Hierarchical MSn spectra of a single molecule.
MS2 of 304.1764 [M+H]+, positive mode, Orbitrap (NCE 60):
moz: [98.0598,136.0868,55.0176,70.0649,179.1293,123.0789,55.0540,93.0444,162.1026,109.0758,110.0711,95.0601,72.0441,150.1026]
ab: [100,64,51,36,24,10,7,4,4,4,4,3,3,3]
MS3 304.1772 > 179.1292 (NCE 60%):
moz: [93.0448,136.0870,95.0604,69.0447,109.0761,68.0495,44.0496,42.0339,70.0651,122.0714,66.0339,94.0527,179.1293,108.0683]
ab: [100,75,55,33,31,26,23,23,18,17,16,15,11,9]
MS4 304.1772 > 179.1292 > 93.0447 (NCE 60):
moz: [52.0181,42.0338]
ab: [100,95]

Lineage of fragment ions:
C15H22N5O2+ -(C6H7NO2)-> C9H15N4+ -(C4H10N2)-> C5H5N2+
{"formula": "C15H21N5O2", "smiles": "Cc1nccc(N2CCN(C(=O)C3CCCC(=O)N3)CC2)n1"}
